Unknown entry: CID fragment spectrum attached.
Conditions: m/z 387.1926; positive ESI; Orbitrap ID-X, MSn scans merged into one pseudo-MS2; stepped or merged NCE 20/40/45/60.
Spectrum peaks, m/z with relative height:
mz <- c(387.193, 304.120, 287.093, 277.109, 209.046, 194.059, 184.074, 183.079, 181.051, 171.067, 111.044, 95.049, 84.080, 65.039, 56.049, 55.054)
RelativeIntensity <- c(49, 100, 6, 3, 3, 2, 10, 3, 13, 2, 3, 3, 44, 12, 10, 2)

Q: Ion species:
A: [M+H]+
Q: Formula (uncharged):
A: C22H22N6O
Q: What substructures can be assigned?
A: secondary amine; benzene ring; piperidine; pyrazole; pyrimidine
Q: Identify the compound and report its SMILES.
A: Nc1ncnc2c1c(-c1ccc(Oc3ccccc3)cc1)nn2C1CCCNC1
Q: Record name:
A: Btk inhibitor 1
